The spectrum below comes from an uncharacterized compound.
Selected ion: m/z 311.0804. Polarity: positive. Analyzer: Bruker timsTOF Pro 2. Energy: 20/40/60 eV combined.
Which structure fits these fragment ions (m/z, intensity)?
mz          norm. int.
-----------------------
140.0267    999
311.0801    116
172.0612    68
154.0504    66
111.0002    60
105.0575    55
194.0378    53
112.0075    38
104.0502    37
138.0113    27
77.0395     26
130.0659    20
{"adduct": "[M+H]+", "formula": "C14H15ClN2O4", "name": "3-{[1-(4-chlorophenyl)-5-oxopyrrolidin-3-yl]formamido}propanoic acid", "smiles": "O=C(O)CCNC(=O)C1CC(=O)N(c2ccc(Cl)cc2)C1"}
